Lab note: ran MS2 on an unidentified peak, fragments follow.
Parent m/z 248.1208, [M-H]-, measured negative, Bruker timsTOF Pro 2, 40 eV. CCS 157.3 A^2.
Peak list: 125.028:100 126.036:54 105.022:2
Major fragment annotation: 126.036 C6H5FNO-, 125.028 C6H4FNO-
Proposed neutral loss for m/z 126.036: C7H10N2
Deduce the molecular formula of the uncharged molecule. C13H16FN3O
Anyone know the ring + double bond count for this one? 7
Anyone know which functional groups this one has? aniline nitrogen; benzene ring; imidazole; aryl fluoride
Deduced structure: N(Cc1ncc[nH]1)c1ccc(F)cc1OCCC
Name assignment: 4-fluoro-N-[(1H-imidazol-2-yl)methyl]-2-propoxyaniline
